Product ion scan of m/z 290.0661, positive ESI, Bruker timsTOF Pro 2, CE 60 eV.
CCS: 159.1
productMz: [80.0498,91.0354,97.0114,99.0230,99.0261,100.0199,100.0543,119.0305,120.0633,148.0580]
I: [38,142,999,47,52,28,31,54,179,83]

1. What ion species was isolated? [M+H]+
2. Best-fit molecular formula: C12H13F2NO3S
3. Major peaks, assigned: 148.0580 C6H8F2NO+, 120.0633 C5H8F2N+, 119.0305 C5H5F2O+, 100.0543 C5H7FN+, 99.0261 C5H7S+, 91.0354 C4H5F2+
4. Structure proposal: O=C(O)C1CN(C(=O)Cc2cccs2)CC1C(F)F
